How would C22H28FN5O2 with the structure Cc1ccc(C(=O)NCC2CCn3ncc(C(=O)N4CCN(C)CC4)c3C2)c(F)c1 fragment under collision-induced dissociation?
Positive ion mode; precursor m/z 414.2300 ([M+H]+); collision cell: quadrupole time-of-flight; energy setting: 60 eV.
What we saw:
79.0540 (34), 106.0652 (91), 118.0529 (36), 119.0605 (43), 133.0769 (94), 137.0401 (278), 147.0554 (25), 161.0715 (999), 179.0821 (33), 212.0866 (31), 225.0724 (76), 240.0931 (95), 267.0922 (60), 268.0884 (399), 296.1195 (561), 314.1292 (25)
